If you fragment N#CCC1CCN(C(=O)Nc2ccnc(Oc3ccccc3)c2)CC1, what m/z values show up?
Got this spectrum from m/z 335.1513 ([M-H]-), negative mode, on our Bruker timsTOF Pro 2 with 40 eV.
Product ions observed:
tall (> 30 %) | 335.152,211.051,134.012
medium (5–30 %) | 292.145,185.071,183.057,168.046,167.062,144.046,141.046,135.019,123.092,121.077,91.030
short (≤ 5 %) | 170.059,66.034
